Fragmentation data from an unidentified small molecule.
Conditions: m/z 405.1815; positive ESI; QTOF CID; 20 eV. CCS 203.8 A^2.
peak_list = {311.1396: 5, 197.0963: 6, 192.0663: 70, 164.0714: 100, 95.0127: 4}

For [M+H]+ the neutral molecule weighs 405.1815 - 1.0073 = 404.1742.
Accurate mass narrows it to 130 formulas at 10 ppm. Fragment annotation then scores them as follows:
C17H24N8O2S -0.2 ppm, 100%
C16H26ClFN6O3 +0.8 ppm, 100%
C21H25FN2O5 -1.3 ppm, 100%
C24H24N2O4 +1.5 ppm, 100%
Parsimony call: C24H24N2O4 (+1.5 ppm, RDBE 14) beats C17H24N8O2S, which covers the fragments equally but needs more heteroatom kinds.
MS2 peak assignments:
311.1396 C18H19N2O3+, loss of C6H6O
197.0963 C14H13O+, loss of C10H12N2O3
192.0663 C10H10NO3+, loss of C14H15NO
164.0714 C9H10NO2+, loss of C15H15NO2
95.0127 C5H3O2+, loss of C19H22N2O2
Structural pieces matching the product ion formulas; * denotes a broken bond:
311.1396 *Cc1ccc(CNC(=O)C2CCCN2C(=O)c2ccco2)cc1
197.0963 *Cc1ccc(COc2ccccc2)cc1
192.0663 *C(=O)C1CCCN1C(=O)c1ccco1
164.0714 *C1CCCN1C(=O)c1ccco1
Answer: C24H24N2O4, O=C(NCc1ccc(COc2ccccc2)cc1)C1CCCN1C(=O)c1ccco1
